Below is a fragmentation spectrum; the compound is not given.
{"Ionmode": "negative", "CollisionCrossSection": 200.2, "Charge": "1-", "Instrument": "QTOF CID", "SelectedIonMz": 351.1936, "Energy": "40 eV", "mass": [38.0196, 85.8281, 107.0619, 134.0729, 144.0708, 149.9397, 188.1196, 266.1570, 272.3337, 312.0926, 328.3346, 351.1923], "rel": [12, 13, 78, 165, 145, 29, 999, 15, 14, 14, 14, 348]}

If [M-H]- is correct, the neutral compound is 351.1936 + 1.0073 = 352.2009 Da.
Accurate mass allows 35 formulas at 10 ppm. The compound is C19H24N6O (-0.8 ppm, 11 rings plus double bonds).
Explained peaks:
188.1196 C11H14N3-, loss of C8H9N3O
144.0708 C9H8N2-, loss of C10H15N4O
134.0729 C7H8N3-, loss of C12H15N3O
107.0619 C6H7N2-, loss of C13H16N4O
Each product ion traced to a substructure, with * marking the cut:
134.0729 *CC(*)c1nc(C2CC2)n[nH]1
107.0619 *c1cc(C)nnc1C
Structure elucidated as Cc1cc(C(=O)N2CC(c3nc(C4CC4)n[nH]3)C(C3CC3)C2)c(C)nn1; its formula is C19H24N6O.
